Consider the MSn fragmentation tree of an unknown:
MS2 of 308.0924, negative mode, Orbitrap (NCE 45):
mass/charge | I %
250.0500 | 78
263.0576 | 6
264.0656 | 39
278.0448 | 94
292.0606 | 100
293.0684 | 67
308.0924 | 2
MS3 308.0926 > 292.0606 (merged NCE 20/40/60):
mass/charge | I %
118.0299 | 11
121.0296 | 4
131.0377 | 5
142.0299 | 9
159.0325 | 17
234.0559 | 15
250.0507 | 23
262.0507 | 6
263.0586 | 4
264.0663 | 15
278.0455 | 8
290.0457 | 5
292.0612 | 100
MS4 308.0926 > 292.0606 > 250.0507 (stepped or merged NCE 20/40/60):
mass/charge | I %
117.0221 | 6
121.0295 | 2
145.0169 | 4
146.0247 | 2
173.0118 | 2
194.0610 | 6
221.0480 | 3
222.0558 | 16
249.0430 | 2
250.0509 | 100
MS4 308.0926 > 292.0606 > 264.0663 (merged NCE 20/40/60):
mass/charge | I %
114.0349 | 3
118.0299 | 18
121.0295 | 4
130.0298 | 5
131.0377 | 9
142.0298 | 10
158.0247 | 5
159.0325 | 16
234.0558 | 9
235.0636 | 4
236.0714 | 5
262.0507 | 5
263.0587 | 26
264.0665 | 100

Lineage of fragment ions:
C18H14NO4- -(CH4)-> C17H10NO4- -(C2H2O)-> C15H8NO3-
C18H14NO4- -(CH4)-> C17H10NO4- -(CO)-> C16H10NO3-
{"adduct": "[M-H]-", "formula": "C18H15NO4", "smiles": "COc1cc2[nH]cc(C(=O)c3ccccc3)c(=O)c2cc1OC"}
